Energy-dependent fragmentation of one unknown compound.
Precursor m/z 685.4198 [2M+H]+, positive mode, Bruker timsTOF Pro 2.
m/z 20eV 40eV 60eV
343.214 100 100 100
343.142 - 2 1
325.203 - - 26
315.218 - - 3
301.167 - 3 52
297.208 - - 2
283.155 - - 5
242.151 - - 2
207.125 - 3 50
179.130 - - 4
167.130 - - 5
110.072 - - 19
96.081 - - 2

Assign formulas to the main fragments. 343.214 C19H27N4O2+; 325.203 C19H25N4O+; 301.167 C16H21N4O2+; 207.125 C10H15N4O+; 110.072 C5H8N3+. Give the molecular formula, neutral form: C19H26N4O2. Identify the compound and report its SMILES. CC(C)c1ccccc1OCC(=O)N1CCC(c2nncn2C)CC1.
